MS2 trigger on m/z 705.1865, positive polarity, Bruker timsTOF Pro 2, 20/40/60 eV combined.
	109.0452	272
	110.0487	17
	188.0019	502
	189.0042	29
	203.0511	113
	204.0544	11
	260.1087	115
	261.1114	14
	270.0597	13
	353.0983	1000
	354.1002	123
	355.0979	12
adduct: [2M+H]+
neutral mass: 352.0893
formula: C16H17FN2O4S
fragments: 109.0452 C7H6F+
rdbe: 9
smiles: CNS(=O)(=O)c1cc(C(=O)N(Cc2cccc(F)c2)C2CC2)co1
